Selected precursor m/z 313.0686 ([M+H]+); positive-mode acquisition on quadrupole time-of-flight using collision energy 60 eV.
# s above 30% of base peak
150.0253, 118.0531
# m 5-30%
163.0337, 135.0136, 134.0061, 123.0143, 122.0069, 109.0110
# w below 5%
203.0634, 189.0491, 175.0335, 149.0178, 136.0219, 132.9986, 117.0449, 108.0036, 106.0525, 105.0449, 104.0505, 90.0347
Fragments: 150.0253 C7H6N2S+, 136.0219 C7H6NS+, 135.0136 C7H5NS+, 134.0061 C7H4NS+, 132.9986 C7H3NS+
Formula: C13H16N2O3S2
Rdbe: 7
Smiles: O=S(=O)(CCOCC1CC1)Nc1nsc2ccccc12
